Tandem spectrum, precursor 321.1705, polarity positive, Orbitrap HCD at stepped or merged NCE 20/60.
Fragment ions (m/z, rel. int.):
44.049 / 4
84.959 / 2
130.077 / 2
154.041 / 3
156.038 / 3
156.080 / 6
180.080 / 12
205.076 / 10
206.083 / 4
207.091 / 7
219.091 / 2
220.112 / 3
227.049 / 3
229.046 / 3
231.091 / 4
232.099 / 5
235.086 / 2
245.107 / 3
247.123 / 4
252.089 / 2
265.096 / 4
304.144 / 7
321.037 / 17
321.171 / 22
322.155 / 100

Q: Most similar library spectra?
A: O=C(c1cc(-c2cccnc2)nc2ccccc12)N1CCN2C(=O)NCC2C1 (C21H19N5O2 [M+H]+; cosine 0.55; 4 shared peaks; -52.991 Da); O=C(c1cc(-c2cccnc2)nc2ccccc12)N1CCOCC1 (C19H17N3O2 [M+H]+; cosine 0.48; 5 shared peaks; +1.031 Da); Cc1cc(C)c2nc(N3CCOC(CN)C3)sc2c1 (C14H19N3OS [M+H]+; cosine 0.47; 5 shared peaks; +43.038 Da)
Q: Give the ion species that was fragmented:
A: [M+H]+
Q: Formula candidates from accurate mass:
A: C9H18F2N10O (-0.3 ppm), C15H25FO6 (-0.9 ppm), C19H20N4O (-1.5 ppm), C11H22ClFN8 (-2.4 ppm), C14H20F4N4 (+2.5 ppm); 14 CHNOPSFCl formulas within 5 ppm
Q: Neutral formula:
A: C19H20N4O
Q: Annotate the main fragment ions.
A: 304.144 C19H18N3O+, 247.123 C17H15N2+, 232.099 C16H12N2+, 207.091 C14H11N2+, 205.076 C14H9N2+
Q: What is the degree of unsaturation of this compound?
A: 12
Q: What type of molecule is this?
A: Organoheterocyclic compounds > Piperidines > Phenylpiperidines
Q: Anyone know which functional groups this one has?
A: amide, secondary amine, benzene ring, piperidine, pyrazole
Q: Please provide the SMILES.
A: NC(=O)c1cccc2cn(-c3ccc(C4CCCNC4)cc3)nc12
Q: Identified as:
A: Niraparib
